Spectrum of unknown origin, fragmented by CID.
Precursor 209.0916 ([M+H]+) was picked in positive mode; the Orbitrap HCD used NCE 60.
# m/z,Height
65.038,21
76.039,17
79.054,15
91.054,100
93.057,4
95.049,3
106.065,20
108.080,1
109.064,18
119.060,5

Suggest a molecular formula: C10H12N2O3. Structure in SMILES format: c1ccc(C)cc1NC(=O)NCC(=O)O. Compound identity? 2-{[(3-methylphenyl)carbamoyl]amino}acetic acid.
